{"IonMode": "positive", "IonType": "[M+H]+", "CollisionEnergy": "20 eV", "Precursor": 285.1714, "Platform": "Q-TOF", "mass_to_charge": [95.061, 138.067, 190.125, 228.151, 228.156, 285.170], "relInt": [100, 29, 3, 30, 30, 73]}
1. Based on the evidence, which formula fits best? C16H20N4O
2. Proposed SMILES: CN(Cc1cnn(C)c1)C(=O)NC1CC1c1ccccc1
